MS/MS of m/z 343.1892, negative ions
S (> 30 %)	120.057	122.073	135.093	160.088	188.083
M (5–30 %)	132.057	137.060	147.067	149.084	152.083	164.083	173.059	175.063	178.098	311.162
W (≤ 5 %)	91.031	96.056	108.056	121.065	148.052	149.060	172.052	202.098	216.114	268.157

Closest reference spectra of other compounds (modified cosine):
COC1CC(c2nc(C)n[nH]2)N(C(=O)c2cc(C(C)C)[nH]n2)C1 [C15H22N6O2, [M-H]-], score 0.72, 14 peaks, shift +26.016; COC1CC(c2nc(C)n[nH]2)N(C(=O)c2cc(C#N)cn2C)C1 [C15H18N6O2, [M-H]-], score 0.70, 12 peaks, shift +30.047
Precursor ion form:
[M-H]-
Formula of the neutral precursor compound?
C17H24N6O2
If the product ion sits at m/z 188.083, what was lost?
C7H13N3O
Resolved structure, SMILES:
COC1CC(c2nc(C)n[nH]2)N(C(=O)c2cnc(C(C)C)nc2C)C1
Instrument:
Bruker timsTOF Pro 2
Which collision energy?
40 eV
CCS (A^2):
185.7
